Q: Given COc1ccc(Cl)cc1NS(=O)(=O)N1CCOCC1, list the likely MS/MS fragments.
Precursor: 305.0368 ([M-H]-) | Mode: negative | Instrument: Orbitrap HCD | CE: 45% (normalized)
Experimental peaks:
Minor, ≤ 5 %: m/z 63.9618 [O2S-] 79.9568 [O3S-] 96.9594 [HO4S-] 126.0108 290.0121 [C10H11ClN2O4S-] 305.0358 [C11H14ClN2O4S-]
Moderate, 5–30 %: m/z 94.9801 154.0057 163.0326
Major, > 30 %: m/z 140.9979
